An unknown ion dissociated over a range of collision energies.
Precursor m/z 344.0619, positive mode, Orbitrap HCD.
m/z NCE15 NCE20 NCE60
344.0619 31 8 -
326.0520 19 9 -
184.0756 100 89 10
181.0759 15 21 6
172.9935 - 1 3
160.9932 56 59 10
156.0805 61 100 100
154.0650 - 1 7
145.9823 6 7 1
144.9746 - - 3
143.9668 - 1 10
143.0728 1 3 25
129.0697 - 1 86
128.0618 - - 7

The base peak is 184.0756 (C12H10NO+) when the collision energy is low and 156.0805 (C11H10N+) when it is high.
Which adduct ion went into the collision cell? [M+H]+. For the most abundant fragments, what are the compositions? 326.0520 C17H13ClN3S+, 184.0756 C12H10NO+, 181.0759 C12H9N2+, 160.9932 C5H6ClN2S+, 156.0805 C11H10N+, 143.9668 C5H3ClNS+, 143.0728 C10H9N+, 129.0697 C10H9+. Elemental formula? C17H14ClN3OS. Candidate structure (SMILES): O=C(CNc1cccc2ccccc12)NN=Cc1ccc(Cl)s1.
